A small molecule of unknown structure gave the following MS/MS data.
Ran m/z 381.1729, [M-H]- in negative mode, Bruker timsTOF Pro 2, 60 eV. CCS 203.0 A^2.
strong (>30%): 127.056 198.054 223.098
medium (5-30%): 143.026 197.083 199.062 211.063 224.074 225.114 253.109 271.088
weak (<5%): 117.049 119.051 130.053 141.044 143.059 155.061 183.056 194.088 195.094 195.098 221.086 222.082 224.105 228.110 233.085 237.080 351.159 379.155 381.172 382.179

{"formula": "C24H22N4O", "groups": "amide, benzene ring", "name": "N-(3-{5H,6H,7H,8H,9H-[1,2,4]triazolo[4,3-a]azepin-3-yl}phenyl)naphthalene-2-carboxamide", "smiles": "O=C(Nc1cccc(-c2nnc3n2CCCCC3)c1)c1ccc2ccccc2c1"}
